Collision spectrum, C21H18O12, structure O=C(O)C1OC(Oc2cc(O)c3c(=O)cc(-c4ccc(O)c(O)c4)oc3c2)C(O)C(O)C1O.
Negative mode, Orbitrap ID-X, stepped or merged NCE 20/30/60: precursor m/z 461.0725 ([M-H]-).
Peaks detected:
W [below 5%]: 199.0394	175.0395	113.0240	59.0134
M [5-30%]: 461.0705	151.0033	133.0291
S [above 30% of base peak]: 285.0393
